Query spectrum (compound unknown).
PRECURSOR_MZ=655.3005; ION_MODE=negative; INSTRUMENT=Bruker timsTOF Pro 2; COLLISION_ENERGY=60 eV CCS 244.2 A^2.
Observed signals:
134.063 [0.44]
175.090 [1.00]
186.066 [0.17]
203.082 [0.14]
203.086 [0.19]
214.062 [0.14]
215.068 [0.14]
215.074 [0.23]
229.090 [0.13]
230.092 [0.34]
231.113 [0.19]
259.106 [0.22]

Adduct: [2M-H]-
Neutral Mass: 328.1535
Precursor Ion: C34H39N8O6-
Fragments: 203.082 C11H11N2O2-, 186.066 C10H8N3O-, 175.090 C10H11N2O-
Formula: C17H20N4O3
Rdbe: 10
Groups: amide; pyridine
Smiles: CCc1onc(C)c1NC(=O)c1cc(C(C)C)nc2onc(C)c12
Name: N-(5-ethyl-3-methyl-1,2-oxazol-4-yl)-3-methyl-6-(propan-2-yl)-[1,2]oxazolo[5,4-b]pyridine-4-carboxamide
